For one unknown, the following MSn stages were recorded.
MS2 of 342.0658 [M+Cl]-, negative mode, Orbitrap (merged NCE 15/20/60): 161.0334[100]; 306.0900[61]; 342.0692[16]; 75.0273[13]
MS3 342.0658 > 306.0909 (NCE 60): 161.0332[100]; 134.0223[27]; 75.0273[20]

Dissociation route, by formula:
C12H16ClF3N3OS- -(ClH)-> C12H15F3N3OS-
Neutral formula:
C12H16F3N3OS
Report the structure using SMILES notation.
c1c(C(F)(F)F)ccnc1NC(=O)NCCSC(C)C
